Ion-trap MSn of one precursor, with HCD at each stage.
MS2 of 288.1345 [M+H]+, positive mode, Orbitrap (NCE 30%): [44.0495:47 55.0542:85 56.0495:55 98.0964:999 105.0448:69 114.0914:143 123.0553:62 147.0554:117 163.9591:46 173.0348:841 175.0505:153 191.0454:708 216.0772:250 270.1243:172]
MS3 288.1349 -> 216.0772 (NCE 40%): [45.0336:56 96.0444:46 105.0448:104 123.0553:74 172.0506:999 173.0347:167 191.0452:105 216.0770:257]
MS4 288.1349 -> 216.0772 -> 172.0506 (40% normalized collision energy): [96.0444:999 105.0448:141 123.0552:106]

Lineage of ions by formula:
C15H18N3O3+ -(C4H8O)-> C11H10N3O2+ -(C2H4O)-> C9H6N3O+
Which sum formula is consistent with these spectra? C15H17N3O3. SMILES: O=C(c1cnc2ccccn2c1=O)N(CCO)C1CCC1.
